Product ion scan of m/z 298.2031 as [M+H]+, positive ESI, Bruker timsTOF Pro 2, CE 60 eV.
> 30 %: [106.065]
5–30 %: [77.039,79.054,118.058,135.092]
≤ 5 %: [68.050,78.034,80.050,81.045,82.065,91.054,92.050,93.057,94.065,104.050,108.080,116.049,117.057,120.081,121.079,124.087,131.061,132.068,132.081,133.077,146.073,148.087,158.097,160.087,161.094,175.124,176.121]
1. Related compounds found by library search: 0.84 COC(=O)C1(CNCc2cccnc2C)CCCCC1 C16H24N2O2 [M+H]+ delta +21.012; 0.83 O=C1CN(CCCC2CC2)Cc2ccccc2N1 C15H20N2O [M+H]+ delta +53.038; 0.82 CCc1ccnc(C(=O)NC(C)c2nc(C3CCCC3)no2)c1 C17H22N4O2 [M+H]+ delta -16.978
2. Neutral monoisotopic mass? 297.1953
3. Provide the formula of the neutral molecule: C17H23N5
4. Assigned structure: Cc1cccnc1CN1CCCC1c1ccc(N(C)C)nn1
